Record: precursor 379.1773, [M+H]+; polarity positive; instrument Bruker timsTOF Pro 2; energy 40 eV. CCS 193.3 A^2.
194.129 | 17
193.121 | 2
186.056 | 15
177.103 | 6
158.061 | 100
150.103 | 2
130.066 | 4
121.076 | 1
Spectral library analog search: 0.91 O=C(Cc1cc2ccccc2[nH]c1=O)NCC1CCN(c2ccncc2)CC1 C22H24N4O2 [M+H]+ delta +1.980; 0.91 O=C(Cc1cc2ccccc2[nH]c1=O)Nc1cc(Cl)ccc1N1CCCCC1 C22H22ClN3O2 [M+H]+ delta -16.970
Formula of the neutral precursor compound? C21H22N4O3
Which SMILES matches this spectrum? O=C(Cc1cc2ccccc2[nH]c1=O)NCc1ccnc(N2CCOCC2)c1
Known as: N-{[2-(morpholin-4-yl)pyridin-4-yl]methyl}-2-(2-oxo-1,2-dihydroquinolin-3-yl)acetamide
